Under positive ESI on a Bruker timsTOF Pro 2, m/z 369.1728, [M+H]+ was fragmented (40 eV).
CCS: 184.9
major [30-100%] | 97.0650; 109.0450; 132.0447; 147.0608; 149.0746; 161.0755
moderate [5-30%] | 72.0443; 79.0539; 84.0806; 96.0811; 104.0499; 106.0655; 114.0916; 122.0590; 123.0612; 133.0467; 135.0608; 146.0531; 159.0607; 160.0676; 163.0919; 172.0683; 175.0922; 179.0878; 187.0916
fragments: 147.0608 C10H8F+; 109.0450 C7H6F+; 97.0650 C6H9O+
formula: C20H21FN4O2
smiles: O=C(Cn1nnc2ccccc21)NCC1(c2cccc(F)c2)CCOCC1
